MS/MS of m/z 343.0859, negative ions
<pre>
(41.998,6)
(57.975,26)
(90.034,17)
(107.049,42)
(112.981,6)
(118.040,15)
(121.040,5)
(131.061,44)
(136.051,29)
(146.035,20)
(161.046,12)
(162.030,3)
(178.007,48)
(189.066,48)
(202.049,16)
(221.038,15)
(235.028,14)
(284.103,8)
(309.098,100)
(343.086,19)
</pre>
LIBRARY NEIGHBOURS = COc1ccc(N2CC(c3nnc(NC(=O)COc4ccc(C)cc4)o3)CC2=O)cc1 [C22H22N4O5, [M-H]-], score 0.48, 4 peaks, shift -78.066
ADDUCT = [M-H]-
NEUTRAL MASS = 344.0943
FORMULA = C16H16N4O3S
FRAGMENTS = 235.028 C9H7N4O2S-, 221.038 C10H9N2O2S-, 178.007 C7H4N3OS-, 136.051 C6H6N3O-, 118.040 C6H4N3-, 107.049 C7H7O-, 90.034 C6H4N-, 57.975 CNS-
DIAGNOSTIC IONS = 41.998 = cyanate
NAME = N-[(2-isonicotinoylhydrazino)carbothioyl]-2-(3-methylphenoxy)acetamide
SMILES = n1ccc(C(=O)NNC(=S)NC(=O)COc2cccc(C)c2)cc1
INSTRUMENT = Orbitrap ID-X
COLLISION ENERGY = NCE 20/30/60 merged
